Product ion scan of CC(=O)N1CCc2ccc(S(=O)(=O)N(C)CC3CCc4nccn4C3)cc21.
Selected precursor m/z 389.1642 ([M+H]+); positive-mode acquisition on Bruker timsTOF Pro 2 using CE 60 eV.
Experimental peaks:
[
70.0655: 22 C4H8N+
81.0450: 63 C4H5N2+
82.0529: 197 C4H6N2+
84.0810: 34 C5H10N+
95.0608: 164 C5H7N2+
106.0530: 22 C6H6N2+
107.0606: 116 C6H7N2+
118.0656: 104 C8H8N+
119.0628: 41
121.0765: 999 C7H9N2+
133.0767: 23 C8H9N2+
135.0921: 57 C8H11N2+
136.0953: 63
150.1033: 68 C8H12N3+
160.0762: 74 C10H10NO+
164.1184: 44 C9H14N3+
]
Ion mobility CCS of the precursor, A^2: 183.3
